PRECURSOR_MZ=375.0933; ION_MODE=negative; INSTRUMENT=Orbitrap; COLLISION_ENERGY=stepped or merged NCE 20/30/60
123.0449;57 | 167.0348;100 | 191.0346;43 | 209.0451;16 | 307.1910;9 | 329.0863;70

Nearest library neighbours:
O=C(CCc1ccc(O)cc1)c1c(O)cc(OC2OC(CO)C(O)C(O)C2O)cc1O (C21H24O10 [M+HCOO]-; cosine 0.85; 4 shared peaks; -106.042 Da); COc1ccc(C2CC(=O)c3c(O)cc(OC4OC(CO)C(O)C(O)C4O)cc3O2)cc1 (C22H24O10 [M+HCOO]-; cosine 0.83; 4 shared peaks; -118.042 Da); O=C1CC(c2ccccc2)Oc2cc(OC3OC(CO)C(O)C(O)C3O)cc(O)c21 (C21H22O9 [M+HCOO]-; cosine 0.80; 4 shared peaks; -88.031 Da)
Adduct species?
[M+HCOO]-
Formula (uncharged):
C14H18O9
Class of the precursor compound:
Organooxygen compounds / Carbohydrates and carbohydrate conjugates
Biosynthetic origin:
Polyketides / Phloroglucinols
Elucidated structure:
CC(=O)c1c(O)cc(OC2OC(CO)C(O)C(O)C2O)cc1O
Name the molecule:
Phloracetophenone 4'-O-glucoside
